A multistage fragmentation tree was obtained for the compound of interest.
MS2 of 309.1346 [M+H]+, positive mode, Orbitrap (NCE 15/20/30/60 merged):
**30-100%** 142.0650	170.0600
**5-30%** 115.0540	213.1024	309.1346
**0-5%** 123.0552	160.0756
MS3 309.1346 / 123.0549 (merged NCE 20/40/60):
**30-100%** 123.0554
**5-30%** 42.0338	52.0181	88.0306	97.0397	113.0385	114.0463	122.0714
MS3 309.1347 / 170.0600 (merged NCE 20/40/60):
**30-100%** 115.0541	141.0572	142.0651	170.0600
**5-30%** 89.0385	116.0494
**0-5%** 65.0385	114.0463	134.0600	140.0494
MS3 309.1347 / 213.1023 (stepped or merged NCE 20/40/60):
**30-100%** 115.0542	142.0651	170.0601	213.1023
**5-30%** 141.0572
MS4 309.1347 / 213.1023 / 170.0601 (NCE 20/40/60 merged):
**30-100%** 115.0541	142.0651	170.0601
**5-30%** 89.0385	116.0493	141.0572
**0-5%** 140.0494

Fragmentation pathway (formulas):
C17H17N4O2+, minus C11H10N2O gives C6H7N2O+
C17H17N4O2+, minus C6H9N3O gives C11H8NO+
C17H17N4O2+, minus C4H4N2O gives C13H13N2O+, minus C2H5N gives C11H8NO+
{"formula": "C17H16N4O2", "smiles": "O=C(NCCn1ncccc1=O)c1ccc(-n2cccc2)cc1"}
